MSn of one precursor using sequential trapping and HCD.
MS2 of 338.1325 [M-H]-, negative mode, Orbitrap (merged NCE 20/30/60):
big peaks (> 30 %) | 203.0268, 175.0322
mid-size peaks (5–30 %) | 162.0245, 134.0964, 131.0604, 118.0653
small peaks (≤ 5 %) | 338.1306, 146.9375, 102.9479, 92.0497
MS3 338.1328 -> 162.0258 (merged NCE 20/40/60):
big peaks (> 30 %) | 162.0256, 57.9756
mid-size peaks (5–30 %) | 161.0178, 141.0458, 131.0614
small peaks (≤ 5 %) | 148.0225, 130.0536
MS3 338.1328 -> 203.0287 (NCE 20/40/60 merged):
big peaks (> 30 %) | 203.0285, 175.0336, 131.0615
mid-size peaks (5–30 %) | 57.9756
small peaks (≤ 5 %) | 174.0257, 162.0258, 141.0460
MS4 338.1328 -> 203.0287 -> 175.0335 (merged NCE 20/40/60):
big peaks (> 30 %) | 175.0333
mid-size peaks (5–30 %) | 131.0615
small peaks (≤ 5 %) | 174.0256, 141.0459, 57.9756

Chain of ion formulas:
C19H20N3OS- -(C11H14NO)-> C8H6N2S-
C19H20N3OS- -(C9H13N)-> C10H7N2OS- -(CO)-> C9H7N2S-
What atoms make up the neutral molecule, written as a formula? C19H21N3OS. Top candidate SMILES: Cc1cccc2[nH]c(SCC(=O)N(c3ccccc3)C(C)C)nc12.
